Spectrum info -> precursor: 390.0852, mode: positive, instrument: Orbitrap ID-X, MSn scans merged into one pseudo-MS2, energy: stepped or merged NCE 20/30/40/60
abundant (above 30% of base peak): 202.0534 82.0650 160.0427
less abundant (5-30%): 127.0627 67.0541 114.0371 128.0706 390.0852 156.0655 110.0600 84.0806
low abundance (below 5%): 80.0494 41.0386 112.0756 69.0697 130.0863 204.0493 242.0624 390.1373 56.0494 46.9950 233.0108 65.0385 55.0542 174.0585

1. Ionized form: [M+H]+
2. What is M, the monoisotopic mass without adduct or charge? 389.0769
3. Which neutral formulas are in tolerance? C14H14F3N5O3S (+2.5 ppm), C19H17ClFN3OS (+3.7 ppm), C16H15N5O5S (-3.8 ppm), C9H15ClF3N9OS (+4.7 ppm); 87 CHNOPSFCl formulas within 5 ppm
4. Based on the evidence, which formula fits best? C14H14F3N5O3S
5. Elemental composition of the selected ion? C14H15F3N5O3S+
6. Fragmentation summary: 160.0427 C6H10NO2S+; 82.0650 C5H8N+; 67.0541 C5H7+
7. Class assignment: Organoheterocyclic compounds > Triazolopyridazines
8. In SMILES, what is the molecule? O=C(O)C1CCN(C(=O)CSc2ccc3nnc(C(F)(F)F)n3n2)CC1
